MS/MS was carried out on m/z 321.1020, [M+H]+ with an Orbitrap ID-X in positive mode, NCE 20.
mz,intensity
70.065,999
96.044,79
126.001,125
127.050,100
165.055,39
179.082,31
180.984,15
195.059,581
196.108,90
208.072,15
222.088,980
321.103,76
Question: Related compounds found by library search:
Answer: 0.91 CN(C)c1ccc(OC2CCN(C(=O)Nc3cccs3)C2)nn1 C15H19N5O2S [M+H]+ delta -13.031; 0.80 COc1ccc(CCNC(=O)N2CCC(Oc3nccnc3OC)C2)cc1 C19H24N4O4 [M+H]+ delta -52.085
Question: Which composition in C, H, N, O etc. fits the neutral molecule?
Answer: C14H16N4O3S
Question: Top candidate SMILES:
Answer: COc1nccnc1OC1CCN(C(=O)Nc2cccs2)C1
